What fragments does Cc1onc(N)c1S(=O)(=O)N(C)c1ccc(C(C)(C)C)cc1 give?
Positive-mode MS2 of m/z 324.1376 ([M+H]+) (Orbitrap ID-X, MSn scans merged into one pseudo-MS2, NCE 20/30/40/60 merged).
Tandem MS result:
[324.138,37] "C15H22N3O3S+"
[163.135,30] "C11H17N+"
[162.128,32] "C11H16N+"
[148.112,100] "C10H14N+"
[147.104,13] "C10H13N+"
[133.088,32]
[132.081,38]
[120.081,21]
